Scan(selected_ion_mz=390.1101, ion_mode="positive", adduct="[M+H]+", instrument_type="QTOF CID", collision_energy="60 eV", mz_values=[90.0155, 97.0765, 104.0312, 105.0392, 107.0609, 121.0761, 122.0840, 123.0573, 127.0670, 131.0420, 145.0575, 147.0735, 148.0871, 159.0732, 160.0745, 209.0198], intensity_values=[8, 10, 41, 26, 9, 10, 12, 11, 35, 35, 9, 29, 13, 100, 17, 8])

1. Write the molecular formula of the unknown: C16H18F3N3O3S
2. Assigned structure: Cc1nn(C)c(S(=O)(=O)N2CCOCC2c2ccc(F)cc2)c1C(F)F
3. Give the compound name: 4-{[4-(difluoromethyl)-1,3-dimethyl-1H-pyrazol-5-yl]sulfonyl}-3-(4-fluorophenyl)morpholine
